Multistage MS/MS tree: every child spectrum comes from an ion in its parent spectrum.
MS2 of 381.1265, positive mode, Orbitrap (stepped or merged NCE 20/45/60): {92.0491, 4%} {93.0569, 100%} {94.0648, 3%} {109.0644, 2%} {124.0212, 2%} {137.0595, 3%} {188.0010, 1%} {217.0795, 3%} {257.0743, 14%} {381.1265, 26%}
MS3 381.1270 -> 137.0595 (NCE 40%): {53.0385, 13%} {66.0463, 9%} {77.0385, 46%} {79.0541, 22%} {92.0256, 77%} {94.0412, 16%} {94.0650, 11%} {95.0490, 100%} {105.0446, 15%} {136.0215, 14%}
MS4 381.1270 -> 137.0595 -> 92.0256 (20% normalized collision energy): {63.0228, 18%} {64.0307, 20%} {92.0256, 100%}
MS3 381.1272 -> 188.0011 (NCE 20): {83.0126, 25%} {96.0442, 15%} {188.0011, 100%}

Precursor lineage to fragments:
C21H21N2O3S+ -(C13H12N2OS)-> C8H9O2+ -(C2H5O)-> C6H4O+
{"adduct": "[M+H]+", "formula": "C21H20N2O3S", "smiles": "COc1ccc(OCC(=O)Nc2ccc(SCc3cccnc3)cc2)cc1"}
